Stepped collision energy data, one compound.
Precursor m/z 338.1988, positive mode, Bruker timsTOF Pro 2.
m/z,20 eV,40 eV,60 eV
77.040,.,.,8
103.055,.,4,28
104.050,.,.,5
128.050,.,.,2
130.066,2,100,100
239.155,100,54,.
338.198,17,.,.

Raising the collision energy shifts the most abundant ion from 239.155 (C16H19N2+) to 130.066 (C9H8N+).
Q: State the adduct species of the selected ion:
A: [M+H]+
Q: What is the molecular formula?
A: C19H23N5O
Q: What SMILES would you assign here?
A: Cc1cc(CN2CCC(C3CC3)C2c2n[nH]c(=O)n2C)ccc1C#N
